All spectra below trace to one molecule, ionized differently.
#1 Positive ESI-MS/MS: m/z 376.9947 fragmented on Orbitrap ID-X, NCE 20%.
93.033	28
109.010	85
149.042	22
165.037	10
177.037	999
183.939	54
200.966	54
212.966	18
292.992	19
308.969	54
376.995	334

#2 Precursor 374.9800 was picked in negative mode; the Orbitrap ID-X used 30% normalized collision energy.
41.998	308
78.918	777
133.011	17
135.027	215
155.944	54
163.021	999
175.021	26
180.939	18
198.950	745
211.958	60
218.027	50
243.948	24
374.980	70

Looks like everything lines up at 375.9874 from 376.9947 as [M+H]+; 375.9873 from 374.9800 as [M-H]- neutral.
formula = C16H13BrN2O2S
fragments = from the [M+H]+ precursor, 308.969 C12H10BrN2OS+; 200.966 C6H6BrN2O+; 183.939 C6H3BrNO+; 177.037 C10H9OS+; 109.010 C6H5S+
smiles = O=C(NCC(c1ccsc1)c1ccco1)c1cncc(Br)c1
